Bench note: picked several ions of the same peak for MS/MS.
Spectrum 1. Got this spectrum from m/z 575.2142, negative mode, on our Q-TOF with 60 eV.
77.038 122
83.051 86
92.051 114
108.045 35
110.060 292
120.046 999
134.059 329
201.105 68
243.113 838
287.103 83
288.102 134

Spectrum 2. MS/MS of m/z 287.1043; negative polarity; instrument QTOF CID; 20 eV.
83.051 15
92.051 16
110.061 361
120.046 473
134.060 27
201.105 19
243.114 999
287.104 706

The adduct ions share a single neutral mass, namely 288.1107 from 575.2142 as [2M-H]-; 288.1116 from 287.1043 as [M-H]-.
Formula	C15H16N2O4
Fragments	from the [2M-H]- precursor, 243.113 C14H15N2O2-, 134.059 C8H8NO-, 120.046 C7H6NO-, 110.060 C6H8NO-, 77.038 C6H5-
Smiles	Cc1noc(C)c1CCNC(=O)c1cccc(C(=O)O)c1
Name	3-{[2-(3,5-dimethyl-1,2-oxazol-4-yl)ethyl]carbamoyl}benzoic acid
